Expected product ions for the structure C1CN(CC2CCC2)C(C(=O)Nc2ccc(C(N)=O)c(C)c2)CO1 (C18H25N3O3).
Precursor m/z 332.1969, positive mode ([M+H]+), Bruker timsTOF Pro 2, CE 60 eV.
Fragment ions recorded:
high (over 30%): 86.0612. mid (5 to 30%): 154.1236,134.0604. low (up to 5%): 108.0815,106.0665,93.0580.
CCS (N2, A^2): 187.9
